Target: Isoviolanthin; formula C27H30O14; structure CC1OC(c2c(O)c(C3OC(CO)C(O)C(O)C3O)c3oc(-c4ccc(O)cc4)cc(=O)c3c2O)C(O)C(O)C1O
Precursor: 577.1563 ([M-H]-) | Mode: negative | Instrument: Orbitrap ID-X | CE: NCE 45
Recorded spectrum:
Large (>30%) at m/z 353.0657 [C19H13O7-], 383.0764 [C20H15O8-].
Medium (5-30%) at m/z 325.0711 [C18H13O6-], 365.0661 [C20H13O7-], 395.0763 [C21H15O8-], 413.0869 [C21H17O9-], 439.1032 [C23H19O9-], 457.1136 [C23H21O10-].
Small (<5%) at m/z 311.0542 [C17H11O6-], 323.0550 [C18H11O6-], 355.0822 [C19H15O7-], 503.1190 [C24H23O12-].
